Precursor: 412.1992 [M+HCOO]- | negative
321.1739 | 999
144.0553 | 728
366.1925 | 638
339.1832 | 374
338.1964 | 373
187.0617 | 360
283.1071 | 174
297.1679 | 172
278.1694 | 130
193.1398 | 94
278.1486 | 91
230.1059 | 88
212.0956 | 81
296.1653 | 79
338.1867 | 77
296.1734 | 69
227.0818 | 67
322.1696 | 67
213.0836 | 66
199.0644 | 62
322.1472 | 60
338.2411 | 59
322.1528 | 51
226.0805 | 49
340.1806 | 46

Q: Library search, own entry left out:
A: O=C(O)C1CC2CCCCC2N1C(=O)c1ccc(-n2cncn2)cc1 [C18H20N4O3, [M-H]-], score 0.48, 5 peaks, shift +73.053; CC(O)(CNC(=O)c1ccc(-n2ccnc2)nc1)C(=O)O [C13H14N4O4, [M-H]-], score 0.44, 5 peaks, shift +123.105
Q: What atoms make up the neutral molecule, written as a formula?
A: C20H25N5O2
Q: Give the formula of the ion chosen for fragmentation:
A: C21H26N5O4-
Q: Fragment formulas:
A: 366.1925 C20H24N5O2-, 339.1832 C19H23N4O2-, 338.1964 C19H24N5O-, 321.1739 C19H21N4O-, 230.1059 C11H12N5O-, 212.0956 C11H10N5-, 187.0617 C9H7N4O-, 144.0553 C8H6N3-
Q: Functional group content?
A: amide, lactam, benzene ring, piperazine
Q: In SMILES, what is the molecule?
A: O=C1NCCN(C(=O)c2ccc(-n3cnnc3)cc2)C1CC1CCCCC1
Q: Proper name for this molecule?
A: 3-(cyclohexylmethyl)-4-[4-(4H-1,2,4-triazol-4-yl)benzoyl]piperazin-2-one
Q: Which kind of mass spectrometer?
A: Bruker timsTOF Pro 2
Q: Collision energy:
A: 40 eV
Q: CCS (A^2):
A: 205.5
